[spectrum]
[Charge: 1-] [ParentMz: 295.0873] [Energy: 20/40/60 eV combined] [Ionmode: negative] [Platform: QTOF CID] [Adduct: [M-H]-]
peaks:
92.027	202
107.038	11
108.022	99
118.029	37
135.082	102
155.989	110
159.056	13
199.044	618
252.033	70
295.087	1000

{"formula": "C12H16N4O3S", "smiles": "Cc1nn[nH]c1NS(=O)(=O)c1ccc(OC(C)C)cc1", "name": "N-(4-methyl-1H-1,2,3-triazol-5-yl)-4-(propan-2-yloxy)benzene-1-sulfonamide"}
